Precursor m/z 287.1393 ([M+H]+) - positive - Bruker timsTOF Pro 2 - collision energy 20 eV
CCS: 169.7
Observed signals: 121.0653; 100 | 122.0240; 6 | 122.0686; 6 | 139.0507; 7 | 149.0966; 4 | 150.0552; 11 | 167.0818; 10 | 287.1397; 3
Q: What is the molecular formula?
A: C16H18N2O3
Q: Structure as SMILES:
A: c1ccc(C(=O)NC2CCCc3occc32)c(OCC)n1
